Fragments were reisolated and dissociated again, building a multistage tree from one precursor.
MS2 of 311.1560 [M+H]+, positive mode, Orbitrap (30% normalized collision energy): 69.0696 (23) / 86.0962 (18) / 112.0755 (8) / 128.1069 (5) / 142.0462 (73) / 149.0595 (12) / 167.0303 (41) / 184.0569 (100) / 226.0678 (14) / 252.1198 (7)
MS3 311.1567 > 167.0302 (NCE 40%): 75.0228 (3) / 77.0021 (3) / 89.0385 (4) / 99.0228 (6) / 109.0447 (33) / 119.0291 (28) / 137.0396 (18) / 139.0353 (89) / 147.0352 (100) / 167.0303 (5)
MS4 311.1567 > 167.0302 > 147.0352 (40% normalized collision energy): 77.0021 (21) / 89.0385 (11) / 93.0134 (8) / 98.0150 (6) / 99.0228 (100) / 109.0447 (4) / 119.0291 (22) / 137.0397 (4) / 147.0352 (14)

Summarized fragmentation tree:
C16H21F2N2O2+ -(C7H16N2O)-> C9H5F2O+
formula	C16H20F2N2O2
smiles	CC(=O)NC(CC(=O)NC1CCCC1)c1c(F)cccc1F
name	N-cyclopentyl-3-(2,6-difluorophenyl)-3-acetamidopropanamide
